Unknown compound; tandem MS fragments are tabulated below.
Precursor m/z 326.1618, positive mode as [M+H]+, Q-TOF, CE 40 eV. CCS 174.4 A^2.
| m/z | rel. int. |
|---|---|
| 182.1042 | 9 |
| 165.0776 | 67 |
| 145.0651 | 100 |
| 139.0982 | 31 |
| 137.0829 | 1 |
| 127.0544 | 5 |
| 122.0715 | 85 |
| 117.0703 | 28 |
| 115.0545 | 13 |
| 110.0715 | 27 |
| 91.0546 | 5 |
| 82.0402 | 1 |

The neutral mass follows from [M+H]+ as 326.1618 - 1.0073 = 325.1545 Da.
31 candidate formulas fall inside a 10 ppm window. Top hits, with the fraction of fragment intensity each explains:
C17H19N5O2 +2.0 ppm, 100%
C12H20ClN9 +4.6 ppm, 100%
C12H17F2N9 -9.1 ppm, 100%
Fragment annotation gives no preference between C17H19N5O2 and C12H20ClN9; C17H19N5O2 is the formula (+2.0 ppm, RDBE 11).
Main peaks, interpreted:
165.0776 C7H9N4O+, loss of C10H11NO
145.0651 C10H9O+, loss of C7H11N5O
139.0982 C6H11N4+, loss of C11H9NO2
122.0715 C6H8N3+, loss of C11H12N2O2
117.0703 C9H9+, loss of C8H11N5O2
115.0545 C9H7+, loss of C8H13N5O2
110.0715 C5H8N3+, loss of C12H12N2O2
Substructures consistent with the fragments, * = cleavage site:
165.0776 *C(=O)NCc1nnc2n1CCC2
145.0651 *C(C)c1cc2ccccc2o1
139.0982 *NCc1nnc2n1CCC2
122.0715 *Cc1nnc2n1CCC2
Our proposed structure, CC(NC(=O)NCc1nnc2n1CCC2)c1cc2ccccc2o1, matches the formula C17H19N5O2.
